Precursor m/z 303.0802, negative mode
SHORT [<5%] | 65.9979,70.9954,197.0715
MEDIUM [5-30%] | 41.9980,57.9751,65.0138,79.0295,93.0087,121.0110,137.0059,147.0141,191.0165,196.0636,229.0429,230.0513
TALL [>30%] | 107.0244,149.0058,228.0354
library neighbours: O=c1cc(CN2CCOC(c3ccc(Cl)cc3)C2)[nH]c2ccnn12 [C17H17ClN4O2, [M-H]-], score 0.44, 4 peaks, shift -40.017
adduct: [M-H]-
candidate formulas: C15H16N2O3S (-2.3 ppm), C9H15F3N2O6 (-2.4 ppm), C7H15ClF2N6O3 (+4.1 ppm), C8H22ClN4O2PS (-4.9 ppm); 30 CHNOPSFCl formulas within 5 ppm
formula: C15H16N2O3S
fragments: 230.0513 C12H10N2OS-; 229.0429 C12H9N2OS-; 228.0354 C12H8N2OS-; 149.0058 C8H5OS-; 137.0059 C7H5OS-; 107.0244 C5H3N2O-; 93.0087 C4HN2O-; 79.0295 C4H3N2-
smiles: CCOC(=O)C(Sc1nc(=O)cc(C)[nH]1)c1ccccc1
name: ETHYL 2-[(4-HYDROXY-6-METHYLPYRIMIDIN-2-YL)SULFANYL]-2-PHENYLACETATE
instrument: Orbitrap ID-X
collision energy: 60% (normalized)
